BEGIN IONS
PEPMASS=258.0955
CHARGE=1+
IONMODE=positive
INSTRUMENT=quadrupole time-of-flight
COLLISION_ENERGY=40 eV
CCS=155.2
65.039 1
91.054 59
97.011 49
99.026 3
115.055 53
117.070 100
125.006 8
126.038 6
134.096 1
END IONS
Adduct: [M+H-H2O]+
Formula: C15H17NO2S
Smiles: O=C(Cc1cccs1)NCC(O)Cc1ccccc1
